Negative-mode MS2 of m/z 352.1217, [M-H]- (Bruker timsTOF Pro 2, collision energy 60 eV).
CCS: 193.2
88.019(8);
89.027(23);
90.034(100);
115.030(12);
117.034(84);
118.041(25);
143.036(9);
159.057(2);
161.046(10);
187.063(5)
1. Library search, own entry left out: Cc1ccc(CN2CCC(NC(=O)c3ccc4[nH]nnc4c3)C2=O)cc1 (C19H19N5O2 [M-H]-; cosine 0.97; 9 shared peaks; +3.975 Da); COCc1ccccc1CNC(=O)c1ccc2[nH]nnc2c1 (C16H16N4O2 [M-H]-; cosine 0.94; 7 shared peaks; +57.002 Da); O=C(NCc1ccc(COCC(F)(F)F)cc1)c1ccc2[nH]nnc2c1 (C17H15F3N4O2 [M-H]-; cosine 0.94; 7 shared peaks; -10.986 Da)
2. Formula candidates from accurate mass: C18H16FN5O2 (+0.5 ppm), C20H20ClN3O (-1.5 ppm), C14H25Cl2F4N (-2.9 ppm); 68 CHNOPSFCl formulas within 10 ppm
3. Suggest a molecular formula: C18H16FN5O2
4. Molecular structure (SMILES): O=C(NC1CCN(Cc2ccc(F)cc2)C1=O)c1ccc2[nH]nnc2c1
